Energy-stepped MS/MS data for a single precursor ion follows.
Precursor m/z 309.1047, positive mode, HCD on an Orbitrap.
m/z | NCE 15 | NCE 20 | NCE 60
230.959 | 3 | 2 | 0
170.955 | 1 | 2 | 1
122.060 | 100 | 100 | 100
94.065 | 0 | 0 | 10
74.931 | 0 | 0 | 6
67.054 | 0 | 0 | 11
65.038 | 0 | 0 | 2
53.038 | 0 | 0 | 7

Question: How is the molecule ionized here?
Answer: [M+H]+
Question: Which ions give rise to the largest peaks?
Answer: 122.060 C7H8NO+; 94.065 C6H8N+
Question: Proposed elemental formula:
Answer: C15H14F2N2O3
Question: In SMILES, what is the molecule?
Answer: Cc1cc(C(=O)NC(C(=O)O)c2cc(F)ccc2F)c(C)[nH]1
